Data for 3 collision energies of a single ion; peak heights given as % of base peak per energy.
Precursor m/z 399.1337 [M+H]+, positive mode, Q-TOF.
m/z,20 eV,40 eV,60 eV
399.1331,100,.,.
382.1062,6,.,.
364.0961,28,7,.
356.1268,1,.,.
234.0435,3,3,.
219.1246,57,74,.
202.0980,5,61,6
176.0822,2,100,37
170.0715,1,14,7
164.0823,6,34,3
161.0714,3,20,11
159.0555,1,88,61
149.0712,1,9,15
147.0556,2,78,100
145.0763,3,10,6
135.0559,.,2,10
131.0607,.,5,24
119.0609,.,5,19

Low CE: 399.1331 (C19H20ClN6O2+) most intense. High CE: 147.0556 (C8H7N2O+) most intense.
Formula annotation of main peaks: 364.0961 C19H15ClN5O+, 219.1246 C11H15N4O+, 202.0980 C11H12N3O+, 176.0822 C9H10N3O+, 170.0715 C10H8N3+, 164.0823 C8H10N3O+, 161.0714 C9H9N2O+, 159.0555 C9H7N2O+. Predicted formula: C19H19ClN6O2. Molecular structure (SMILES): NC(=O)c1cccnc1N1CCN(Cc2nc3ccc(Cl)cc3c(=O)[nH]2)CC1. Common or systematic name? 2-{4-[(6-chloro-4-oxo-3,4-dihydroquinazolin-2-yl)methyl]piperazin-1-yl}pyridine-3-carboxamide.
